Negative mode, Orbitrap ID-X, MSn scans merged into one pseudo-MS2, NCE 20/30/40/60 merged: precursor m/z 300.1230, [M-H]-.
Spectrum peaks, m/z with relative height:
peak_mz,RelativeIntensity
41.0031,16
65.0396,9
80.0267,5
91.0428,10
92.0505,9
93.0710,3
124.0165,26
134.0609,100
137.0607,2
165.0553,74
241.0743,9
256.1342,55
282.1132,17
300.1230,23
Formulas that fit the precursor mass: C18H20FNS (+0.8 ppm), C12H20ClN5O2 (-0.9 ppm), C10H16FN7O3 (+1.4 ppm), C15H21F2NOS (-3.0 ppm), C17H19NO4 (-3.8 ppm); 16 CHNOPSFCl formulas within 5 ppm
Which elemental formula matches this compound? C17H19NO4
Peak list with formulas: 282.1132 C17H16NO3-; 256.1342 C16H18NO2-; 165.0553 C9H9O3-; 134.0609 C8H8NO-; 41.0031 C2HO-
Note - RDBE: 9
Structure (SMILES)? CC(=O)c1cccc(NC(=O)C2C3CCC(C3)C2C(=O)O)c1
Annotated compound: 3-[(3-acetylphenyl)carbamoyl]bicyclo[2.2.1]heptane-2-carboxylic acid
